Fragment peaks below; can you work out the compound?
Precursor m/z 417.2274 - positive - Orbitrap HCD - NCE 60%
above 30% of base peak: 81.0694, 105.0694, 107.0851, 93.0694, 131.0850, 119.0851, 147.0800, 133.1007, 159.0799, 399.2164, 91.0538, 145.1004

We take [M+H]+, so the intact neutral weighs 417.2274 - 1.0073 = 416.2201 Da.
Exam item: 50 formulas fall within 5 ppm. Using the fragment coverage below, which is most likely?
C20H28F4N4O +0.5 ppm, 100%
C24H32O6 +0.6 ppm, 100%
C18H25FN10O +1.1 ppm, 100%
C25H36OS2 -1.5 ppm, 100%
C25H28N4O2 -2.6 ppm, 100%
Parsimony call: C24H32O6 (+0.6 ppm, RDBE 9) beats C25H36OS2, which covers the fragments equally but needs more heteroatom kinds.
Diagnostic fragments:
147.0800 C10H11O+, loss of C14H22O5
131.0850 C10H11+, loss of C14H22O6
119.0851 C9H11+, loss of C15H22O6
107.0851 C8H11+, loss of C16H22O6
105.0694 C8H9+, loss of C16H24O6
93.0694 C7H9+, loss of C17H24O6
81.0694 C6H9+, loss of C18H24O6
The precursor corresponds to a C24H32O6 species with structure CC12CCC(O)CC1CCC1C2C(=O)C(O)C2(C)C(c3ccc(=O)oc3)CCC12O.
Natural-product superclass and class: Terpenoids / Steroids / Bufadienolides
Detected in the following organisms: Bufo gargarizans, Bufo bufo
